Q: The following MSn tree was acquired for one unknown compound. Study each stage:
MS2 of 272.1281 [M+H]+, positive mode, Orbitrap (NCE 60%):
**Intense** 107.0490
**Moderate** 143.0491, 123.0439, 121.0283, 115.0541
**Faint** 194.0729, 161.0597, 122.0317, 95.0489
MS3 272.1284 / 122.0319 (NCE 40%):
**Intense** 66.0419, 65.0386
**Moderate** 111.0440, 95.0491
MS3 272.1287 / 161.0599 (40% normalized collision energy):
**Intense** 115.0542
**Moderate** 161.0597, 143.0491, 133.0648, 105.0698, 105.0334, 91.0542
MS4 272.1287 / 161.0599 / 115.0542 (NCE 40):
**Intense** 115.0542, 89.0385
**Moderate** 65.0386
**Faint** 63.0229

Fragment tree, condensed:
C16H18NO3+, minus C6H9NO gives C10H9O2+, minus CH2O2 gives C9H7+
Formula	C16H17NO3
Smiles	Oc1ccc(CC2NCCc3cc(O)c(O)cc32)cc1
Name	Norcoclaurine
Reported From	Gnetum parvifolium, Nelumbo nucifera, Gnetum montanum, Aconitum triphyllum and 3 more
